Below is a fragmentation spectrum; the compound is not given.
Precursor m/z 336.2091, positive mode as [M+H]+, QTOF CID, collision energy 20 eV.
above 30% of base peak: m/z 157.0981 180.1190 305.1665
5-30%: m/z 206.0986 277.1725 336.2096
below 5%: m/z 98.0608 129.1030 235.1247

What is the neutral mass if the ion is [M+H]+? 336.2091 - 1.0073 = 335.2018 Da.
Candidates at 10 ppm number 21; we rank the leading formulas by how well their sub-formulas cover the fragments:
C18H26FN3O2 +2.7 ppm, 100%
C13H29N5O3S +8.1 ppm, 100%
C11H26FN9S +0.7 ppm, 90%
C11H23F2N9O +7.3 ppm, 79%
Both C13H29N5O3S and C18H26FN3O2 rationalize the MS/MS pattern to the same extent, and the correct formula is C18H26FN3O2 (+2.7 ppm, RDBE 7).
Going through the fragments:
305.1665 C17H22FN2O2+, loss of methylamine (CH5N)
277.1725 C16H22FN2O+, loss of C2H5NO
206.0986 C12H13FNO+, loss of C6H14N2O
180.1190 C11H15FN+, loss of C7H12N2O2
157.0981 C7H13N2O2+, loss of C11H14FN
Here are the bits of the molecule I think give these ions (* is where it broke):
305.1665 *C(=O)C(C)(C)CNC(=O)N1CCC(c2cccc(F)c2)CC1
277.1725 *C(C)(C)CNC(=O)N1CCC(c2cccc(F)c2)CC1
206.0986 *C(=O)N1CCC(c2cccc(F)c2)CC1
180.1190 *N1CCC(c2cccc(F)c2)CC1
Result: 3-{[4-(3-fluorophenyl)piperidine-1-carbonyl]amino}-N,2,2-trimethylpropanamide | C18H26FN3O2 | CNC(=O)C(C)(C)CNC(=O)N1CCC(c2cccc(F)c2)CC1
